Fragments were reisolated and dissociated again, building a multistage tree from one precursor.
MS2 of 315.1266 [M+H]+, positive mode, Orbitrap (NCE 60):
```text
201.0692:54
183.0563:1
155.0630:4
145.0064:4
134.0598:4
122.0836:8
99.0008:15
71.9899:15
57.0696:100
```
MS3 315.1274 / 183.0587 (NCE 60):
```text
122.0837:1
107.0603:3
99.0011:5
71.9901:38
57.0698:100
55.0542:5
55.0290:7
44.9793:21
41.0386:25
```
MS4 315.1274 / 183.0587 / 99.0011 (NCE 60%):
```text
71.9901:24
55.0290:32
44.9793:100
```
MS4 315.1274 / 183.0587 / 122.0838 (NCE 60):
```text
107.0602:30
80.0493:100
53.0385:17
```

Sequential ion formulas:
C16H19N4OS+, minus C8H8N2 gives C8H11N2OS+, minus C5H8O gives C3H3N2S+
{"formula": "C16H18N4OS", "smiles": "CC(C)CNc1nc(C(=O)Nc2cccc3[nH]ccc23)cs1"}
